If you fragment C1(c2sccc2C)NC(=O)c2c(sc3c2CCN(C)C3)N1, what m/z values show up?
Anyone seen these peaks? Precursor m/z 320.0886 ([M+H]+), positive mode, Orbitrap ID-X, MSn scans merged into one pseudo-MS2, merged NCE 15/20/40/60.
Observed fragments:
| m/z | rel. int. |
|---|---|
| 260.0199 | 100 |
| 277.0474 | 62 |
| 232.0250 | 23 |
| 199.0449 | 13 |
| 218.0093 | 12 |
| 126.0371 | 11 |
| 198.0370 | 7 |
| 171.0263 | 6 |
| 320.0897 | 5 |
| 173.0294 | 5 |
| 152.0162 | 4 |
| 217.0140 | 4 |
| 243.9885 | 4 |
| 184.0340 | 4 |
| 129.0697 | 3 |
| 44.9793 | 3 |
